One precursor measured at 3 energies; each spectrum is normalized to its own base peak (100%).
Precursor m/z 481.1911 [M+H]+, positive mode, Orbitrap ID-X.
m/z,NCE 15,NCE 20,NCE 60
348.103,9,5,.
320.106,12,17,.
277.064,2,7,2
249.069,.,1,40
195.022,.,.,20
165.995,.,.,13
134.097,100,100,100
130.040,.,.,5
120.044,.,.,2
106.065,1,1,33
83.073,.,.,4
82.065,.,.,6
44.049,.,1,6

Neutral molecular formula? C25H28N4O4S
Structure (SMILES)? O=S(=O)(c1ccc(C#N)cc1)N1CCC(C(=O)NC(C)C(=O)N2CCCc3ccccc32)CC1
What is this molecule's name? 1-(4-CYANOBENZENESULFONYL)-N-[1-OXO-1-(1,2,3,4-TETRAHYDROQUINOLIN-1-YL)PROPAN-2-YL]PIPERIDINE-4-CARBOXAMIDE
